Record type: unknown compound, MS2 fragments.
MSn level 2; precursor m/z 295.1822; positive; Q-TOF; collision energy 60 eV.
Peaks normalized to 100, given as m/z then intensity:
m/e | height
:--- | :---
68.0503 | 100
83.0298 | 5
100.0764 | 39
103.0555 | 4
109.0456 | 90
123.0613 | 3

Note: [M+H]+ assumed; M = 295.1822 - 1.0073 = 294.1749 Da.
Accurate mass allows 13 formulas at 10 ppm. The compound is C16H23FN2O2 (+1.9 ppm, 6 rings plus double bonds).
Observed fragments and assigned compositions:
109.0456 C7H6F+, loss of C9H18N2O2; fluorobenzyl
100.0764 C5H10NO+, loss of C11H14FNO
68.0503 C4H6N+, loss of C12H18FNO2
Parts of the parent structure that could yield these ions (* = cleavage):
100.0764 *C1CC(OC)CN1
68.0503 *C1CNC(*)C1
Name: (2R,4R)-N-[2-(3-fluorophenyl)-2-methylpropyl]-4-methoxypyrrolidine-2-carboxamide; Formula: C16H23FN2O2; SMILES: COC1CNC(C(=O)NCC(C)(C)c2cccc(F)c2)C1
